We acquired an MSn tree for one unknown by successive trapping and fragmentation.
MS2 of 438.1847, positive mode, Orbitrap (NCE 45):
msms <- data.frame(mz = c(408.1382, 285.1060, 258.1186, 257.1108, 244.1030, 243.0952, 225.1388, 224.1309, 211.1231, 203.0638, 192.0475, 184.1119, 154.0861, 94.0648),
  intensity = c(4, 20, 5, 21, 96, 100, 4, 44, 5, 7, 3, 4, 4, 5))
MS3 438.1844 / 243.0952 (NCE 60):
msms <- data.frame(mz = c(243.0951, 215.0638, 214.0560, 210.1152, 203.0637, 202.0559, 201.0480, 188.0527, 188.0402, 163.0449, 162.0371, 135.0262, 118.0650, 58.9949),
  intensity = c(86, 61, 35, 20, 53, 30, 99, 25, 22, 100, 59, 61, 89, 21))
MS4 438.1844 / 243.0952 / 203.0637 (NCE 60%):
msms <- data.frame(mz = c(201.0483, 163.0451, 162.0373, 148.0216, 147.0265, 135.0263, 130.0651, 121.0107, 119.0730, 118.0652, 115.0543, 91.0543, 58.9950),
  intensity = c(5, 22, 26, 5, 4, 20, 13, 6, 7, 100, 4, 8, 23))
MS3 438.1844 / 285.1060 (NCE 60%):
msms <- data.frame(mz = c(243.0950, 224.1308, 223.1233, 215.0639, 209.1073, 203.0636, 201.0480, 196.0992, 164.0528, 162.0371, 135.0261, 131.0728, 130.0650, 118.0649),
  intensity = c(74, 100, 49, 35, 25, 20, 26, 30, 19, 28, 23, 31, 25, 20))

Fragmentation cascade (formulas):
C24H28N3O3S+, minus C10H13NO3 gives C14H15N2S+, minus C3H4 gives C11H11N2S+
C24H28N3O3S+, minus C8H11NO2 gives C16H17N2OS+
adduct: [M+H]+
formula: C24H27N3O3S
smiles: COc1ccc(OC)c(NC(=O)CSC2=NC3(CCCC3)N=C2c2ccc(C)cc2)c1
